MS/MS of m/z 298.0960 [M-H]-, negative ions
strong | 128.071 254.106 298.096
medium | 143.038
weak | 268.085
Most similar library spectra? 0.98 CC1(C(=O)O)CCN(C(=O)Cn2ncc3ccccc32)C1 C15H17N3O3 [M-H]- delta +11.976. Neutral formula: C13H18ClN3O3. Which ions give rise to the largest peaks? 268.085 C12H15ClN3O2-; 254.106 C12H17ClN3O-; 143.038 C6H8ClN2-; 128.071 C6H10NO2-. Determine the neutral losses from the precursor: CH2O (formaldehyde) to 268.085, CO2 (carbon dioxide) to 254.106. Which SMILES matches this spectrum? Cc1nn(CC(=O)N2CCC(C)(C(=O)O)C2)c(C)c1Cl. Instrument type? Bruker timsTOF Pro 2. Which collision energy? 20 eV. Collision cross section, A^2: 185.0.
